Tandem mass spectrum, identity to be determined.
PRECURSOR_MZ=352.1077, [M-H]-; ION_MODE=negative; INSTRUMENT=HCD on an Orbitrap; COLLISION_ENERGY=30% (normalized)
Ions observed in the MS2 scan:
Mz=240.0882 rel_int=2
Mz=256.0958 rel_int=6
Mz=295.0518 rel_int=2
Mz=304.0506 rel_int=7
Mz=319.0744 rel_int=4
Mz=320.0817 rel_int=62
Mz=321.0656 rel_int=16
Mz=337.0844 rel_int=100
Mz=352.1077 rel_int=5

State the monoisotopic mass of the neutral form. 353.1158. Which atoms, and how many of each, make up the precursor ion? C14H18N5O4S-. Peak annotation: 337.0844 C13H15N5O4S-; 321.0656 C13H13N4O4S-; 320.0817 C13H14N5O3S-. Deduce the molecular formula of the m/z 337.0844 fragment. C13H15N5O4S-. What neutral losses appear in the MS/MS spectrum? CH3 (a methyl radical) to 337.0844; CH4O (methanol) to 320.0817. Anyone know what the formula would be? C14H19N5O4S. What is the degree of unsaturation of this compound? 8. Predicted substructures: methoxy, aniline nitrogen, sulfonamide, benzene ring, pyrimidine. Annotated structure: c1(C(C)C)cc(OC)c(S(N)(=O)=O)cc1Oc1cnc(N)nc1N. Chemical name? Gefapixant.
